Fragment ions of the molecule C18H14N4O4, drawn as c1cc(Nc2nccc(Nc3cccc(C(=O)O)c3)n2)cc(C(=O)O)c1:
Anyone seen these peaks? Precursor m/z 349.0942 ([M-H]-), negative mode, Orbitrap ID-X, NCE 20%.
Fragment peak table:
30-100%: m/z 117.0449, 261.1125, 305.1023, 349.0919
0-5%: m/z 185.0821
